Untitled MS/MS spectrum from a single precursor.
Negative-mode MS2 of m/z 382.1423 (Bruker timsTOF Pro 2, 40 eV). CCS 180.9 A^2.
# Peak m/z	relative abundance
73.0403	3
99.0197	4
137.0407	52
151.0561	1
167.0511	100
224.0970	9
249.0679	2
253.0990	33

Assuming [M+HCOO]-, subtracting the adduct gives 382.1423 - 44.9982 = 337.1441 Da for the neutral.
Accurate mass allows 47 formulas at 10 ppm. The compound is C16H20FN3O4 (+0.9 ppm, 8 rings plus double bonds).
Consistent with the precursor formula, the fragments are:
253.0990 C12H14FN2O3-, loss of C5H7NO3
167.0511 C9H8FO2-, loss of C8H13N3O4
137.0407 C8H6FO-, loss of C9H15N3O5
99.0197 C3H3N2O2-, loss of C14H18FNO4
The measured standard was 2-[(cyclopropylcarbamoyl)amino]-N-[2-(6-fluoro-2,4-dihydro-1,3-benzodioxin-8-yl)ethyl]acetamide (C16H20FN3O4), SMILES O=C(CNC(=O)NC1CC1)NCCc1cc(F)cc2c1OCOC2.
